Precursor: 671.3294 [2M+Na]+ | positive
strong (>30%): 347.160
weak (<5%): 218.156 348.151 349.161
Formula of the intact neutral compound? C17H20N6O
Instrument: Bruker timsTOF Pro 2
Energy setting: 60 eV
Collision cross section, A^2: 267.4
